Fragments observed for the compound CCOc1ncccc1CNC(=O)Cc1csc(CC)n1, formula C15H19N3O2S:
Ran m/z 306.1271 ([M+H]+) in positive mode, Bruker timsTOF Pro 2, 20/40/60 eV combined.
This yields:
70.995 4
78.034 6 C5H4N+
80.049 36 C5H6N+
92.050 21 C6H6N+
108.045 69 C6H6NO+
126.038 10 C6H8NS+
136.076 100 C8H10NO+
306.127 16 C15H20N3O2S+
CCS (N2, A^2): 176.0
